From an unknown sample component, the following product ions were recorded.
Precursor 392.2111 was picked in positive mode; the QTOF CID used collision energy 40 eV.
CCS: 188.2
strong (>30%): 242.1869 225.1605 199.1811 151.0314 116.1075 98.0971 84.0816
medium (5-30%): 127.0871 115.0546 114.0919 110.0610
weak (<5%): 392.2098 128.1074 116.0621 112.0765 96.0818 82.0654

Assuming [M+H]+, subtracting the adduct gives 392.2111 - 1.0073 = 391.2038 Da for the neutral.
Formula: C21H30ClN3O2, +3.0 ppm, RDBE 8 (one of 63 candidates at 10 ppm).
Consistent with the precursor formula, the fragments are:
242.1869 C12H24N3O2+, loss of C9H7Cl
225.1605 C12H21N2O2+, loss of C9H10ClN
199.1811 C11H23N2O+, loss of C10H8ClNO
151.0314 C9H8Cl+, loss of C12H23N3O2
127.0871 C6H11N2O+, loss of C15H20ClNO
116.1075 C6H14NO+, loss of C15H17ClN2O
110.0610 C6H8NO+, loss of C15H23ClN2O
98.0971 C6H12N+, loss of C15H19ClN2O2
84.0816 C5H10N+, loss of C16H21ClN2O2; tetrahydropyridinium (piperidine type)
Candidate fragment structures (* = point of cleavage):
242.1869 *NC(=O)N1CCC(OCCN2CCCC2)CC1
225.1605 *C(=O)N1CCC(OCCN2CCCC2)CC1
199.1811 *N1CCC(OCCN2CCCC2)CC1
151.0314 *C1CCc2c(Cl)cccc21
Compound: C1CCN(CCOC2CCN(C(=O)NC3CCc4c(Cl)cccc43)CC2)C1; Formula: C21H30ClN3O2
